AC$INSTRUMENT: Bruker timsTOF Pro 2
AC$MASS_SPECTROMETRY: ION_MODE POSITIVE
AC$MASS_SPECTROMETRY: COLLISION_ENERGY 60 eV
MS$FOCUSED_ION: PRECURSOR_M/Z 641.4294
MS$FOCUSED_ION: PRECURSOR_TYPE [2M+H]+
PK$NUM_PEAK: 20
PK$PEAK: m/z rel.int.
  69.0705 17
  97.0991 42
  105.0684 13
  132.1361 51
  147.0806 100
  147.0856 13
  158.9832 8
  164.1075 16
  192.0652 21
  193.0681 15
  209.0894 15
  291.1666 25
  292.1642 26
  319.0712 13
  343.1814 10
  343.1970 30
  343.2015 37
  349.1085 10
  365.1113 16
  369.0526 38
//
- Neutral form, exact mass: 320.2100
- Predicted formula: C18H28N2O3
- Which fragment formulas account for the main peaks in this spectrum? 164.1075 C10H14NO+, 147.0806 C10H11O+, 105.0684 C8H9+, 69.0705 C5H9+
- Report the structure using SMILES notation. CC(NC(=O)NC(CCO)C(C)(C)C)C1COc2ccccc21
